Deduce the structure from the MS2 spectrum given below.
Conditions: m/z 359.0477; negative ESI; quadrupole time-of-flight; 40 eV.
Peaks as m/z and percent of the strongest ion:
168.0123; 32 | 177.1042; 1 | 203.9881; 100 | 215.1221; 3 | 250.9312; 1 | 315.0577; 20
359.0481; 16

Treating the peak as [M-H]- leaves a neutral of 359.0477 + 1.0073 = 360.0550 Da.
Against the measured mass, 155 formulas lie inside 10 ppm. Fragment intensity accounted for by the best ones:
C14H17ClN2O5S +0.9 ppm, 97%
C12H19ClF2N2O2S2 +1.5 ppm, 99%
C10H18FN2O7PS -1.8 ppm, 100%
C11H18ClFN2O6S -2.3 ppm, 100%
The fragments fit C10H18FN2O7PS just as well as C14H17ClN2O5S, but the true formula is C14H17ClN2O5S (+0.9 ppm, RDBE 7).
Peak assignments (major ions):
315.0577 C13H16ClN2O3S-, loss of carbon dioxide (CO2)
203.9881 C7H7ClNO2S-, loss of C7H9NO3
168.0123 C7H6NO2S-, loss of C7H10ClNO3
So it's CNS(=O)(=O)c1ccc(Cl)c(C(=O)N2CCCC(C(=O)O)C2)c1, which fits C14H17ClN2O5S.
